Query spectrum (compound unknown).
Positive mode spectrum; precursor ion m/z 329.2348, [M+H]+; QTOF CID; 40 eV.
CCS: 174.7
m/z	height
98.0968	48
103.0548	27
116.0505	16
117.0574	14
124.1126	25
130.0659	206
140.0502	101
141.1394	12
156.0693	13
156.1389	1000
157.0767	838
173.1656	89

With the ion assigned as [M+H]+, the free molecule has mass 329.2348 - 1.0073 = 328.2275.
My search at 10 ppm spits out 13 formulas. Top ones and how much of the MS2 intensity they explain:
C16H29FN4O2 +0.2 ppm, 50%
C19H28N4O +3.7 ppm, 99%
C9H26F2N10O +4.9 ppm, 87%
Formula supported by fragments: C19H28N4O, +3.7 ppm, RDBE 8.
Observed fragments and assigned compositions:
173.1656 C9H21N2O+, loss of C10H8N2
157.0767 C10H9N2+, loss of C9H20N2O
156.1389 C9H18NO+, loss of C10H11N3
140.0502 C10H6N+, loss of C9H23N3O
98.0968 C6H12N+, loss of C13H17N3O
Product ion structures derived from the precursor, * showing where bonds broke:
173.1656 *NCC1CCN(CCOC)CC1
157.0767 *Cc1c[nH]nc1-c1ccccc1
156.1389 *CC1CCN(CCOC)CC1
Record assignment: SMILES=COCCN1CCC(CNCc2c[nH]nc2-c2ccccc2)CC1; formula=C19H28N4O
